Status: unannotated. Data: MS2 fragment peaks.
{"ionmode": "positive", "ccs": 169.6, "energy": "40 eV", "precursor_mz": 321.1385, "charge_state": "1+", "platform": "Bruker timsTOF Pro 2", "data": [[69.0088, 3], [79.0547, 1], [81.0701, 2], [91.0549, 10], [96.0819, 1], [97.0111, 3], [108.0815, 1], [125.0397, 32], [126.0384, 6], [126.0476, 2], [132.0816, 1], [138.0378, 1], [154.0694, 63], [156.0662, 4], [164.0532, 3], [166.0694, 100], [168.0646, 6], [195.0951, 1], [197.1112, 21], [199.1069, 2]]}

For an [M+H]+ ion, the uncharged species has mass 321.1385 - 1.0073 = 320.1312 Da.
At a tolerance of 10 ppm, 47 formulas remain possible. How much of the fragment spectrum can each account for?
C15H20N4O2S +1.6 ppm, 99%
C12H18F2N4O4 +5.0 ppm, 88%
C8H23ClFN6O2P +6.1 ppm, 89%
C17H18F2N2O2 -7.5 ppm, 96%
C8H20F3N6O2P -7.9 ppm, 92%
Flag: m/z 126.0384 has no C17H18F2N2O2-derived formula; C15H20N4O2S gives C6H8NS+.
Preferred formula C15H20N4O2S -- +1.6 ppm, RDBE 8, strongest fragment support.
Sub-formulas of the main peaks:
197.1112 C10H17N2S+, loss of C5H4N2O2
166.0694 C9H12NS+, loss of C6H9N3O2
164.0532 C9H10NS+, loss of C6H11N3O2
154.0694 C8H12NS+, loss of C7H9N3O2
126.0384 C6H8NS+, loss of C9H13N3O2
97.0111 C5H5S+, loss of C10H16N4O2
Substructures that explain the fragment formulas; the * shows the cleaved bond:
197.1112 *N(C)CC1CCCc2sc(C)nc21
166.0694 *CC1CCCc2sc(C)nc21
164.0532 *CC1CCCc2sc(C)nc21
154.0694 *C1CCCc2sc(C)nc21
The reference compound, n1c(C)sc2c1C(CN(C)C(=O)Nc1nocc1C)CCC2, has the formula C15H20N4O2S.
